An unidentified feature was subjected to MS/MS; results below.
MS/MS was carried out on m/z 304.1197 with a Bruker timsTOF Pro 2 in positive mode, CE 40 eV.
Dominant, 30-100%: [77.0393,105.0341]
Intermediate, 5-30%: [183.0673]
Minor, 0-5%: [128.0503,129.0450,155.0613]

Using [M+H]+, the arithmetic 304.1197 - 1.0073 gives 303.1124 Da for M.
Elemental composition C17H13N5O (+1.4 ppm, RDBE 14), picked from 35 formulas within 10 ppm.
Main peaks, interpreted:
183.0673 C10H7N4+, loss of C7H7NO
105.0341 C7H5O+, loss of C10H9N5; benzoyl
77.0393 C6H5+, loss of C11H9N5O; phenyl
Fragmentation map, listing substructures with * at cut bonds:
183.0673 *Cc1nc2c3ccccc3ncn2n1
105.0341 *C(=O)c1ccccc1
77.0393 *c1ccccc1
Hit: N-({[1,2,4]triazolo[1,5-c]quinazolin-2-yl}methyl)benzamide, C17H13N5O, O=C(NCc1nc2c3ccccc3ncn2n1)c1ccccc1
Be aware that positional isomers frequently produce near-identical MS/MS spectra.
